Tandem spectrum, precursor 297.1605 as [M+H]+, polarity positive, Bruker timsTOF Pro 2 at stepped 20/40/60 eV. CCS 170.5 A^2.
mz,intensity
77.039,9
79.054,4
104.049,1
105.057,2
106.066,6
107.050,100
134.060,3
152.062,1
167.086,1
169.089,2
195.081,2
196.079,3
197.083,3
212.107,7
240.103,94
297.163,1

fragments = 240.103 C15H14NO2+; 212.107 C14H14NO+; 107.050 C7H7O+; 106.066 C7H8N+; 77.039 C6H5+
diagnostic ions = 107.050 = hydroxybenzyl; 77.039 = phenyl
formula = C18H20N2O2
groups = amide; phenol; aniline nitrogen; benzene ring
smiles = Cc1ccc(C(=O)NC2CC2)cc1NCc1ccc(O)cc1
